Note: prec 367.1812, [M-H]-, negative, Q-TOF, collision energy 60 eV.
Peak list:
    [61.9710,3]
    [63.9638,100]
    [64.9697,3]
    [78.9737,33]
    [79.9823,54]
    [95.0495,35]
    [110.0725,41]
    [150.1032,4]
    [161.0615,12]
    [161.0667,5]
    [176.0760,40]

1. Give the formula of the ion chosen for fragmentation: C17H27N4O3S-
2. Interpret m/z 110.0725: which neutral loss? C12H19NO3S
3. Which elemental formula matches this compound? C17H28N4O3S
4. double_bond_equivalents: 6
5. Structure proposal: Cn1nc(C)cc1N1CCCC(NS(=O)(=O)CC2CCCCC2)C1=O
6. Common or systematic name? 1-cyclohexyl-N-[1-(1,3-dimethyl-1H-pyrazol-5-yl)-2-oxopiperidin-3-yl]methanesulfonamide
